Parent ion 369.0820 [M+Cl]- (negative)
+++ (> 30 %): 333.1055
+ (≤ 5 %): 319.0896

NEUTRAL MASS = 334.1129
FORMULA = C17H16F2N2O3
SMILES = COc1cc(=O)n2c(c1C(=O)Nc1cc(F)cc(F)c1)CCCC2
NAME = N-(3,5-difluorophenyl)-8-methoxy-6-oxo-2,3,4,6-tetrahydro-1H-quinolizine-9-carboxamide
INSTRUMENT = Orbitrap ID-X
COLLISION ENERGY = NCE 20%
